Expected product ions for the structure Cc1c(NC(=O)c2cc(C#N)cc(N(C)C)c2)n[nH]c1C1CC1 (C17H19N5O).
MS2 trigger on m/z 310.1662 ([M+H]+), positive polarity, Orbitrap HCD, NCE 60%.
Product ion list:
145.076, 100 <C9H9N2+>; 130.052, 58 <C8H6N2+>; 118.065, 57 <C8H8N+>; 163.086, 54 <C9H11N2O+>; 91.054, 50; 42.034, 46 <C2H4N+>; 95.049, 41; 104.049, 39 <C7H6N+>
